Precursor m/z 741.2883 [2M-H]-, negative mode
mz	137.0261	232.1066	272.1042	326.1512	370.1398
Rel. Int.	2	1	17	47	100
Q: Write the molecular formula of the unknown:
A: C19H21N3O5
Q: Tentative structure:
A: Cc1oc(CN(C)C(=O)C2CC(=O)N(Cc3ccccn3)C2)cc1C(=O)O
Q: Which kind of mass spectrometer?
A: Bruker timsTOF Pro 2
Q: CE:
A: 40 eV
Q: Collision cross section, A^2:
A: 263.6
